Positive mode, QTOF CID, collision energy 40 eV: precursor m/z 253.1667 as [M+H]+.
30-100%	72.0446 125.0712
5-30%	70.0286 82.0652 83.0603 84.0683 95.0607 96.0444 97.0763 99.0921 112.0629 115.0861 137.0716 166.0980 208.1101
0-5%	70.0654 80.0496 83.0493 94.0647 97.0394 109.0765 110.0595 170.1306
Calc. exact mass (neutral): 252.1586. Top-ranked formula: C12H20N4O2. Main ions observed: 125.0712 C6H9N2O+, 97.0763 C5H9N2+, 83.0603 C4H7N2+, 72.0446 C3H6NO+, 70.0286 C3H4NO+. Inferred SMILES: C1CN(Cc2cc(C)on2)CCN1C(=O)N(C)C.
